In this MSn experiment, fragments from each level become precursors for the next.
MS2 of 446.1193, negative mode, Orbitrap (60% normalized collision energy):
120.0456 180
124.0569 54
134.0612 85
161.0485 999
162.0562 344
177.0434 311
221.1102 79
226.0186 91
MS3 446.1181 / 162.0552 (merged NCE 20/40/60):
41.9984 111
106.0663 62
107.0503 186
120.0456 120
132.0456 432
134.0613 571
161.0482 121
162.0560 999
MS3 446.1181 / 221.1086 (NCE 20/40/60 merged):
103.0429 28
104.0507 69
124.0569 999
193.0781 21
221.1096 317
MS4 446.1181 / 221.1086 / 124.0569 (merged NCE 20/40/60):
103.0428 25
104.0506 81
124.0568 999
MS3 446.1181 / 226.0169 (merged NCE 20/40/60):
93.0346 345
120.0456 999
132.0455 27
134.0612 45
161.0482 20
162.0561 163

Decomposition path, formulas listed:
C21H21FN3O5S-, minus C12H13FN2O3S gives C9H8NO2-
C21H21FN3O5S-, minus C12H13FN2O gives C9H8NO4S-
How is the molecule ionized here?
[M-H]-
Neutral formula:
C21H22FN3O5S
Inferred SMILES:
c1cc(NC(=O)C2CCCN2S(=O)(=O)c2cc3c(cc2C)NC(=O)CO3)cc(F)c1C
